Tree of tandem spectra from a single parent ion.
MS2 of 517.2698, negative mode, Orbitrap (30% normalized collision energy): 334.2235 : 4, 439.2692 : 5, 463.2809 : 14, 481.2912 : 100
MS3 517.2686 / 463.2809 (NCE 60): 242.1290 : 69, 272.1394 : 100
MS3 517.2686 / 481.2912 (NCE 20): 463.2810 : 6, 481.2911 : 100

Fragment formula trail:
C26H38ClN6O3-, minus ClH3O gives C26H35N6O2-
C26H38ClN6O3-, minus ClH gives C26H37N6O3-
ADDUCT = [M+Cl]-
FORMULA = C26H38N6O3
CLASS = Amino acids, peptides, and analogues
SMILES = NC(=O)C(Cc1ccccc1)NC(=O)C(CCCN=C(N)N)NC(=O)C12CC3CC(CC(C3)C1)C2
